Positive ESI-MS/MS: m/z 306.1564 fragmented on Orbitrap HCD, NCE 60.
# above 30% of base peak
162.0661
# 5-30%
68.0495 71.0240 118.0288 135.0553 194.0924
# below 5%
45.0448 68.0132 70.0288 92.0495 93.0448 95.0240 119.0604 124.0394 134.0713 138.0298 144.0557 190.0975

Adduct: [M+H]+
Formula: C14H19N5O3
Smiles: CCOc1cc(N2CC(OC)CC2c2nnc(C)o2)ncn1
